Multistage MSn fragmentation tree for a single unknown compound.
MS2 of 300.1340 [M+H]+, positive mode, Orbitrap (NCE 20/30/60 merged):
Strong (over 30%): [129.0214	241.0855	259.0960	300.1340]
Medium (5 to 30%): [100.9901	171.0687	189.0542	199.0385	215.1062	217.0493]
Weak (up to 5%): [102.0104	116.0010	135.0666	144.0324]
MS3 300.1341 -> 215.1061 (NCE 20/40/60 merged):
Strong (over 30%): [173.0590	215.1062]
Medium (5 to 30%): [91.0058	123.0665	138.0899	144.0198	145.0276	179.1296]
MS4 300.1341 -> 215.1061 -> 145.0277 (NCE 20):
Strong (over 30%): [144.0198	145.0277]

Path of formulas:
C11H19ClN7O+ -(C2H3N3O)-> C9H16ClN4+
Q: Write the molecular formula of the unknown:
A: C11H18ClN7O
Q: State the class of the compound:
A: Organoheterocyclic compounds > Diazines > Pyrazines
Q: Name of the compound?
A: EIPA
Q: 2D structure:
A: CC(C)N(CC)c1nc(N)c(C(=O)N=C(N)N)nc1Cl
